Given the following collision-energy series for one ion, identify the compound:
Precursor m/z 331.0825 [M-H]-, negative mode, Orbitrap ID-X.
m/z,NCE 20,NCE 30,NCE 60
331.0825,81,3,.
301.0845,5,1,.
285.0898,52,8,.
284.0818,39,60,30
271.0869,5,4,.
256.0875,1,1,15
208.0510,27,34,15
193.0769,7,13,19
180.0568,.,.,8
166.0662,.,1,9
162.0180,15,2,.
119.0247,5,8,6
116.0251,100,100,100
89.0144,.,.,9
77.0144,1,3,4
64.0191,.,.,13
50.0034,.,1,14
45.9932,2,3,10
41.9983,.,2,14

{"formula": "C18H12N4O3", "name": "10074-G5", "smiles": "O=[N+]([O-])c1ccc(Nc2ccccc2-c2ccccc2)c2nonc12"}
